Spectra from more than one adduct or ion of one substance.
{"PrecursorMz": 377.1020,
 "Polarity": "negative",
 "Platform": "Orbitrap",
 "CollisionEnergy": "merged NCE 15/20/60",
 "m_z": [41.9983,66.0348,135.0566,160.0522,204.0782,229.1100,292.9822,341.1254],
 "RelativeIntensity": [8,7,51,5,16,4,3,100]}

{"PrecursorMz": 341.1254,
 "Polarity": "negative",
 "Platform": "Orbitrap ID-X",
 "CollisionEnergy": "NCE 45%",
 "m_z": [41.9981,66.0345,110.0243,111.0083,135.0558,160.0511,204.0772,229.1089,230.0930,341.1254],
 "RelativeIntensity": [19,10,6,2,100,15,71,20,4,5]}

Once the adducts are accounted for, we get 342.1326 from 377.1020 as [M+Cl]-, 342.1327 from 341.1254 as [M-H]-.
Neutral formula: C17H18N4O4
Give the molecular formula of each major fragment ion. from the [M+Cl]- precursor, 341.1254 C17H17N4O4-, 204.0782 C10H10N3O2-, 135.0566 C7H7N2O-, 66.0348 C4H4N-, 41.9983 CNO-
What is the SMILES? n1c(C(=O)N2CCN(C(=O)c3ccoc3)CC2)cc(=O)[nH]c1C1CC1
